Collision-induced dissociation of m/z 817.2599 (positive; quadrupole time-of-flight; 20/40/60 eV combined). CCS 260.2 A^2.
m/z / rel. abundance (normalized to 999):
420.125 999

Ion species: [2M+Na]+. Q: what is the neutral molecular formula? C20H17F2N5O2. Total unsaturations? 14.
